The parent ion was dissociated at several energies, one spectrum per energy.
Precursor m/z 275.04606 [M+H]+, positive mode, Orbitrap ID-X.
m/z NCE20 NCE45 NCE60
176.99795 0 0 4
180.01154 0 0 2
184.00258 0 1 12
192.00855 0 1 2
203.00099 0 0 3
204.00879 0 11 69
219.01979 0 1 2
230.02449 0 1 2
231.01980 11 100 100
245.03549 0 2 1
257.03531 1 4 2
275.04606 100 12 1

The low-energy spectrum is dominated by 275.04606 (C11H10F3N2OS+), the high-energy spectrum by 231.01980 (C9H6F3N2S+).
What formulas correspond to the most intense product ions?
231.01980 C9H6F3N2S+; 204.00879 C8H5F3NS+; 184.00258 C8H4F2NS+
Which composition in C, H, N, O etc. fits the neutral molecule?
C11H9F3N2OS
Write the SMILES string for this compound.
s1c(N2CC(O)C2)nc2cc(C(F)(F)F)ccc12
